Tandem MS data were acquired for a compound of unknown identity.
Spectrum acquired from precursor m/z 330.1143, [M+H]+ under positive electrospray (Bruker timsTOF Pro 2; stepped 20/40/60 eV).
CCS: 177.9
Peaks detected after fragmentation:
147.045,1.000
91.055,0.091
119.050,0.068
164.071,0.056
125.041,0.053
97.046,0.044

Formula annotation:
C18H16FNO4
Name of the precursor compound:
3-[(2,3-dihydro-1-benzofuran-5-yl)formamido]-3-(4-fluorophenyl)propanoic acid
Give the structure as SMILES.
O=C(O)CC(NC(=O)c1ccc2c(c1)CCO2)c1ccc(F)cc1
